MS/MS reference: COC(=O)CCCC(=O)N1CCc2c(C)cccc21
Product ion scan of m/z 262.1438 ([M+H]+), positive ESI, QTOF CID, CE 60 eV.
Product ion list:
> 160.0762  144
> 159.1051  39
> 158.0967  58
> 146.0970  43
> 145.0526  52
> 144.0809  38
> 142.0659  1000
> 140.0496  197
> 134.0972  312
> 132.0811  318
> 131.0731  63
> 130.0658  57
> 119.0736  512
> 118.0653  329
> 117.0581  596
> 116.0517  288
> 115.0548  644
> 105.0704  176
> 91.0546  116
> 89.0394  56
